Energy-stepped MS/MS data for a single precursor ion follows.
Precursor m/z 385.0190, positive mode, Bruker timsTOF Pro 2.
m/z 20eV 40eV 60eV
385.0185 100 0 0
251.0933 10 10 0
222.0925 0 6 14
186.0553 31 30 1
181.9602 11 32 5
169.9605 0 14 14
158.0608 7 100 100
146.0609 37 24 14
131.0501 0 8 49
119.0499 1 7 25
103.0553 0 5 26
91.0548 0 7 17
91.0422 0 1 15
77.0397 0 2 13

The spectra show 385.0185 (C18H14BrN2O3+) as the strongest signal at low energy, with 158.0608 (C10H8NO+) taking its place at high energy.
{"adduct": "[M+H]+", "fragments": "186.0553 C11H8NO2+; 181.9602 C7H5BrN+; 169.9605 C6H5BrN+; 158.0608 C10H8NO+; 146.0609 C9H8NO+; 119.0499 C8H7O+; 103.0553 C8H7+; 91.0548 C7H7+", "formula": "C18H13BrN2O3", "smiles": "O=C(Nc1ccccc1Br)c1cc(-c2ccc3c(c2)CCO3)no1"}
